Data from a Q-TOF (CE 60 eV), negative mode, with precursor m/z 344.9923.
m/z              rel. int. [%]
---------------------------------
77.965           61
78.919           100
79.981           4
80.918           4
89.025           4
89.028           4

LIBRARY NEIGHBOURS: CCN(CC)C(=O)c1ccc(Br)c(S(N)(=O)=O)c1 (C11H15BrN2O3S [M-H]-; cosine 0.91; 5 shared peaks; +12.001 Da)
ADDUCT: [M-H]-
NEUTRAL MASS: 345.9987
FORMULA: C12H15BrN2O3S
FRAGMENTS: 79.981 H2NO2S-, 78.919 Br-, 77.965 NO2S-
SMILES: CN(C(=O)c1ccc(Br)c(S(N)(=O)=O)c1)C1CCC1
NAME: 4-bromo-N-cyclobutyl-N-methyl-3-sulfamoylbenzamide
